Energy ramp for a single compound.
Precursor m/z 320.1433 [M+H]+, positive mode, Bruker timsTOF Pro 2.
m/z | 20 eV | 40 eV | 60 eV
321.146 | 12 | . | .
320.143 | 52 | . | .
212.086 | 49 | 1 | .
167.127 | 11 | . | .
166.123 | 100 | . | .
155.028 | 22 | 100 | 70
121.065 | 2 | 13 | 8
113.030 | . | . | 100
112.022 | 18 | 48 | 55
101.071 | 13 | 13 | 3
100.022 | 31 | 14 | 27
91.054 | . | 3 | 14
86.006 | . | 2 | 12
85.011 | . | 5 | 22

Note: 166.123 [C10H16NO+] is the top peak at low CE, replaced by 113.030 [C5H7NS+] once the energy is high.
Question: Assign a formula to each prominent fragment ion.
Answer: 212.086 C9H14N3OS+; 166.123 C10H16NO+; 155.028 C6H7N2OS+; 121.065 C8H9O+; 113.030 C5H7NS+; 112.022 C5H6NS+; 101.071 C4H9N2O+; 100.022 C4H6NS+
Question: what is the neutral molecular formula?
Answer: C16H21N3O2S
Question: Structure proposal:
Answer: Cc1cccc(OCC(C)NC(=O)NCc2scnc2C)c1
